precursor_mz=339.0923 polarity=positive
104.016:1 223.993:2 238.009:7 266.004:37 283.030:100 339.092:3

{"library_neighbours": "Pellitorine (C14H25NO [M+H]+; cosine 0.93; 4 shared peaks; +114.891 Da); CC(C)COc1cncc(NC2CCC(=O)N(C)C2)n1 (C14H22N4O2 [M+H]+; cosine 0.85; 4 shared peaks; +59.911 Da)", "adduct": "[M+H]+", "formula": "C16H19ClN2O2S", "precursor_ion": "C16H20ClN2O2S+", "smiles": "CC(C)(C)NC(=O)CSCc1cc(-c2ccc(Cl)cc2)no1", "instrument": "Orbitrap ID-X", "collision_energy": "15% (normalized)"}
